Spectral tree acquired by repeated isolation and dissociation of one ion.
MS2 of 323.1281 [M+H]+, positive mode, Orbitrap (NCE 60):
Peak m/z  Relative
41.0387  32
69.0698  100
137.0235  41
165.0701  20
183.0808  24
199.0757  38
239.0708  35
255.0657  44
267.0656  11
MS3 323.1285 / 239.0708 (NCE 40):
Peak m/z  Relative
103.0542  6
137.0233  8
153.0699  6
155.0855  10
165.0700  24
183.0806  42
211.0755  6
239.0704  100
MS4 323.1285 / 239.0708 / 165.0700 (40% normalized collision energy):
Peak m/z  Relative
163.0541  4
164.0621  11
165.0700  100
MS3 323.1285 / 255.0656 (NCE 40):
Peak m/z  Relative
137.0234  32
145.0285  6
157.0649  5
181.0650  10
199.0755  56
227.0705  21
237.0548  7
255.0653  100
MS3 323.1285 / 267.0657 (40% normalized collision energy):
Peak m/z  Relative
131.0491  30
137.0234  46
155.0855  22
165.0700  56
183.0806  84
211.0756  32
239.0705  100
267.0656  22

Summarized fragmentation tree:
C20H19O4+, minus C5H8O gives C15H11O3+
C20H19O4+, minus C5H8 gives C15H11O4+
C20H19O4+, minus C4H8 gives C16H11O4+
1. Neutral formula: C20H18O4
2. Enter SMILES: c1cc(-c2coc3cc(O)ccc3c2=O)cc(CC=C(C)C)c1O
3. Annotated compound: Neobavaisoflavone
4. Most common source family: Fabaceae
